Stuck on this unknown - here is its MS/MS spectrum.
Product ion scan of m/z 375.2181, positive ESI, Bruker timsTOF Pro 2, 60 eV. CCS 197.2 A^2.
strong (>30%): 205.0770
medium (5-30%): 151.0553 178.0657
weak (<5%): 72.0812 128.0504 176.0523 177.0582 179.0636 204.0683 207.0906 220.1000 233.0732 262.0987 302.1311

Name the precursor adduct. [M+H]+. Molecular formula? C23H26N4O. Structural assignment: CCN(C)CC1CCN(C(=O)c2cc(-c3ccncc3)nc3ccccc23)C1. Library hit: ethyl(methyl)({1-[2-(pyridin-4-yl)quinoline-4-carbonyl]pyrrolidin-3-yl}methyl)amine.
